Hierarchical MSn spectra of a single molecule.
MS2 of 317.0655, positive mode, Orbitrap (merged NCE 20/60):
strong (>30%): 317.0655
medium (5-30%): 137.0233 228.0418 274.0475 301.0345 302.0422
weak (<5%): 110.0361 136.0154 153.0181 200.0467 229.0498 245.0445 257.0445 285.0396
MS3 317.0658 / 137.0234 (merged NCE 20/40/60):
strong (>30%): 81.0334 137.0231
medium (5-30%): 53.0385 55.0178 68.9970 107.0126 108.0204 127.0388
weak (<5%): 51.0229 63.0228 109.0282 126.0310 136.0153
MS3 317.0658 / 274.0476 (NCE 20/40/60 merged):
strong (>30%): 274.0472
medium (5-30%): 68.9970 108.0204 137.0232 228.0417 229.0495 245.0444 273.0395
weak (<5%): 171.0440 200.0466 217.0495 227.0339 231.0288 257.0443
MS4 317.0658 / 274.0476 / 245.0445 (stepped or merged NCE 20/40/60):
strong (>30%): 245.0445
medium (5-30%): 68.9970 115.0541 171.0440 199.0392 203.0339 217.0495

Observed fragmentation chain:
C16H13O7+, minus C2H3O gives C14H10O6+, minus CHO gives C13H9O5+
{"adduct": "[M+H]+", "formula": "C16H12O7", "np_class": "Shikimates and Phenylpropanoids / Flavonoids / Flavonols", "smiles": "COc1cc(O)cc2oc(-c3ccc(O)c(O)c3)c(O)c(=O)c12", "name": "Azaleatin"}
